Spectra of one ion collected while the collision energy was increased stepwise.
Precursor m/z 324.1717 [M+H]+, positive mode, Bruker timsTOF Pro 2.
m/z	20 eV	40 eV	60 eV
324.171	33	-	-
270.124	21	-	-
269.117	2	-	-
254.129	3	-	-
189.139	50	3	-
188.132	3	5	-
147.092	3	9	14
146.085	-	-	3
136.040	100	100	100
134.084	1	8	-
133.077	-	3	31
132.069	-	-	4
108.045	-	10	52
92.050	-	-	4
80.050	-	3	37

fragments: 270.124 C15H16N3O2+; 189.139 C12H17N2+; 147.092 C9H11N2+; 136.040 C7H6NO2+; 133.077 C8H9N2+; 108.045 C6H6NO+; 80.050 C5H6N+
formula: C19H21N3O2
smiles: Cc1ccc(C(=O)N2CCN(CC3CC3)c3ccccc32)c(=O)[nH]1
name: 3-[4-(cyclopropylmethyl)-1,2,3,4-tetrahydroquinoxaline-1-carbonyl]-6-methyl-1,2-dihydropyridin-2-one
